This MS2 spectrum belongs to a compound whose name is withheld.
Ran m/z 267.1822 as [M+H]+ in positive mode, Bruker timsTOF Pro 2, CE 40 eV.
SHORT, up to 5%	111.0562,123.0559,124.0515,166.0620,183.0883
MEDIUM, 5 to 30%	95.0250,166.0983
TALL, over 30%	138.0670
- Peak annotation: 166.0983 C8H12N3O+, 166.0620 C7H8N3O2+, 138.0670 C6H8N3O+, 124.0515 C5H6N3O+, 95.0250 C4H3N2O+
- Which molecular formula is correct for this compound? C13H22N4O2
- Rings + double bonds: 5
- Canonical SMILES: CCOc1cc(N(C)CC(=O)NC(C)(C)C)ncn1
